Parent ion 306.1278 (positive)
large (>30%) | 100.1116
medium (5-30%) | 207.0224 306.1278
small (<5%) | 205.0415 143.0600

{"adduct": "[M+H]+", "candidate_formulas": "C8H19N9S2 (+0.1 ppm), C15H16F5N (+0.8 ppm), C15H19N3O2S (+2.4 ppm), C20H16FNO (-3.5 ppm); 20 CHNOPSFCl formulas within 5 ppm", "formula": "C15H19N3O2S", "precursor_ion": "C15H20N3O2S+", "rdbe": "8", "smiles": "CC1CCN(S(=O)(=O)Nc2cccc3cccnc23)CC1", "instrument": "Orbitrap ID-X", "collision_energy": "NCE 15"}
